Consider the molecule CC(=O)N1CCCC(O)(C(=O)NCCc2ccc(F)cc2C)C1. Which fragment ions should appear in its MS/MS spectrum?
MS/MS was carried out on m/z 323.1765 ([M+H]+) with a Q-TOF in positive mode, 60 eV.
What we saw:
137.0766 Th, 1.00
117.0705 Th, 0.56
115.0549 Th, 0.79
110.0602 Th, 0.25
100.0761 Th, 0.42
91.0550 Th, 0.35
84.0814 Th, 0.31
Collision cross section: 169.4
